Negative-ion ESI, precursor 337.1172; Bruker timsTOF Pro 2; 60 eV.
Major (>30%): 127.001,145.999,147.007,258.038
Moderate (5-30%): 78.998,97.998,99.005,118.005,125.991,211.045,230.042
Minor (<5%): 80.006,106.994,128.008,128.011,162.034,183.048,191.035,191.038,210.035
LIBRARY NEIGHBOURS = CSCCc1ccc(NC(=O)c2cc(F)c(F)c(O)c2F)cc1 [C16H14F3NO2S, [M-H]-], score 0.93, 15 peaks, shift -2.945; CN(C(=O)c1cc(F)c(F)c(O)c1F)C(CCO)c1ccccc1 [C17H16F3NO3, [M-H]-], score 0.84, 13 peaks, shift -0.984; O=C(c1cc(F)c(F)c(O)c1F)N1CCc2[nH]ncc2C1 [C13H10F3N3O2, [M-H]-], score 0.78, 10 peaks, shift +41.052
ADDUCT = [M-H]-
CANDIDATE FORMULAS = C9H19ClF4N6O (-0.1 ppm), C17H17F3N2O2 (+0.8 ppm), C12H24ClN4O3P (-8.8 ppm); 71 CHNOPSFCl formulas within 10 ppm
FORMULA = C17H17F3N2O2
SMILES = CN(C)CCc1ccc(NC(=O)c2cc(F)c(F)c(O)c2F)cc1
